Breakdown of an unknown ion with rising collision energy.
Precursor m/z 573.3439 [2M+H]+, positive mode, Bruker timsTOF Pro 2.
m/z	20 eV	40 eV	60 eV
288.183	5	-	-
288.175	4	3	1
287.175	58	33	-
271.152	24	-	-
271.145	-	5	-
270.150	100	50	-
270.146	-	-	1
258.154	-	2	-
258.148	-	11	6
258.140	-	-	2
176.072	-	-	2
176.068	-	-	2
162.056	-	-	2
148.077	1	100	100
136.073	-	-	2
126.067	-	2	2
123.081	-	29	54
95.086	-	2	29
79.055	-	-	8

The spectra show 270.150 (C17H20NO2+) as the strongest signal at low energy, with 148.077 (C9H10NO+) taking its place at high energy.
Q: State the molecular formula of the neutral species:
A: C17H22N2O2
Q: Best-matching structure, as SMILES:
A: NCc1ccc2c(c1)OCCN2C(=O)C1C2CCCCC21
Q: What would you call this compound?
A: 1-{4-[(1R,6S,7R)-bicyclo[4.1.0]heptane-7-carbonyl]-3,4-dihydro-2H-1,4-benzoxazin-7-yl}methanamine
